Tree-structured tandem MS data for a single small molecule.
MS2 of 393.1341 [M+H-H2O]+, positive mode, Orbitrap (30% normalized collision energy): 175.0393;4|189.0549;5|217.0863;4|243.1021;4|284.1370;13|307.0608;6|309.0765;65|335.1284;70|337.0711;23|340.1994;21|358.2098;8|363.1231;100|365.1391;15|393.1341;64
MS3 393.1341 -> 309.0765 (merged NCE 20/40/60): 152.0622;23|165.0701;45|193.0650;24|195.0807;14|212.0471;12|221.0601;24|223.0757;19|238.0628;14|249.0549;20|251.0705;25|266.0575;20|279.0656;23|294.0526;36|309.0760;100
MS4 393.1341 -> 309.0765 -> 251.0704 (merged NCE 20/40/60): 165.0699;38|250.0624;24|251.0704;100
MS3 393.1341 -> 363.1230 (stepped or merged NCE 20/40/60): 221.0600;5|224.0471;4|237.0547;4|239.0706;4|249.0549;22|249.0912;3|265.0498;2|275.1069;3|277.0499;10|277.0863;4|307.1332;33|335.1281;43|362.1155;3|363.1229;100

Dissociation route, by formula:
C23H21O6+ -(C5H8O)-> C18H13O5+ -(C2H2O2)-> C16H11O3+
C23H21O6+ -(CH2O)-> C22H19O5+
Based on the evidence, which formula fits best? C23H22O7. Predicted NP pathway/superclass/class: Shikimates and Phenylpropanoids > Isoflavonoids. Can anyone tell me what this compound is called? Usararotenoid C. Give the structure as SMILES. COc1ccc2c(c1CC=C(C)C)OC1COc3cc4c(cc3C1(O)C2=O)OCO4. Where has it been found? Millettia usaramensis.
